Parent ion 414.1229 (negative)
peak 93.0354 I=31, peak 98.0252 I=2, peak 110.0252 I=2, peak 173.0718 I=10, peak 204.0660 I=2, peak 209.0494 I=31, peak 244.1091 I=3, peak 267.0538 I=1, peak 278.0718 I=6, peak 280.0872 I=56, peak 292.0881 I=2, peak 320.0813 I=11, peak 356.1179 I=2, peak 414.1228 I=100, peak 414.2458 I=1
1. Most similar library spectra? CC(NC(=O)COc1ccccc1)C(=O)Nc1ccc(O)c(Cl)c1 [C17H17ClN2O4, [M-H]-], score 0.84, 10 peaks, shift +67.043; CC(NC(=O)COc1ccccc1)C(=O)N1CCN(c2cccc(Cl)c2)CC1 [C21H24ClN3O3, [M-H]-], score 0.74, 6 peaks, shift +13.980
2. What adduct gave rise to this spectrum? [M-H]-
3. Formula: C21H22ClN3O4
4. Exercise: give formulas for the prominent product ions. 320.0813 C15H15ClN3O3-, 209.0494 C10H10ClN2O-, 93.0354 C6H5O-
5. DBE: 12
6. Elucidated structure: c1c(NC(=O)C(C)NC(=O)COc2ccccc2)ccc(N2CCCC2=O)c1Cl
7. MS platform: Bruker timsTOF Pro 2
8. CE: 20/40/60 eV combined
9. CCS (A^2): 205.8
